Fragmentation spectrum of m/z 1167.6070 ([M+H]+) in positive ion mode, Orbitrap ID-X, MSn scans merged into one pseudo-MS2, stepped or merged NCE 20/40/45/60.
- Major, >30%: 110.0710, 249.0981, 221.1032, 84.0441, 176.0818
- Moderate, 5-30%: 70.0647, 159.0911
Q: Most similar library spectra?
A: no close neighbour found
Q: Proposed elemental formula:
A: C56H78N16O12
Q: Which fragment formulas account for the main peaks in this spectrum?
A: 249.0981 C11H13N4O3+, 221.1032 C10H13N4O2+, 110.0710 C5H8N3+
Q: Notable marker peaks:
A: 159.0911 = tryptophan immonium; 110.0710 = histidine immonium; 70.0647 = pyrrolinium (proline/pyrrolidine immonium)
Q: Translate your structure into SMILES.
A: CCNC(=O)C1CCCN1C(=O)C(CCCN=C(N)N)NC(=O)C(CC(C)C)NC(=O)C(C)NC(=O)C(Cc1ccc(O)cc1)NC(=O)C(CO)NC(=O)C(Cc1c[nH]c2ccccc12)NC(=O)C(Cc1cnc[nH]1)NC(=O)C1CCC(=O)N1
Q: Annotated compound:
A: Alarelin
